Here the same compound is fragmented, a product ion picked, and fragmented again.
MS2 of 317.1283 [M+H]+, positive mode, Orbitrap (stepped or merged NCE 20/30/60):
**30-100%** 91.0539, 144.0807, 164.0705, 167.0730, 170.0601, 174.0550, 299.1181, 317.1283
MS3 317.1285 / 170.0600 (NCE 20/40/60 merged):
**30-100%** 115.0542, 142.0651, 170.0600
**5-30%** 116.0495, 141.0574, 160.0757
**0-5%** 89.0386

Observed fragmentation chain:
C20H17N2O2+, minus C9H9NO gives C11H8NO+
formula	C20H16N2O2
smiles	c1c(NC(=O)Cc2noc3ccc(C)cc23)ccc2ccccc12
